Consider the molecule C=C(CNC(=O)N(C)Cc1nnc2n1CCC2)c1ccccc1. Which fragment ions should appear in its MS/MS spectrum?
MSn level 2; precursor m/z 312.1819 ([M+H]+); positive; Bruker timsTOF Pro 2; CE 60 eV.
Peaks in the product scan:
[82.0405,0.14] C3H4N3+; [91.0548,0.03]; [110.0717,1.00] C5H8N3+; [115.0548,0.05] C9H7+; [117.0708,0.03] C9H9+; [122.0717,0.05] C6H8N3+
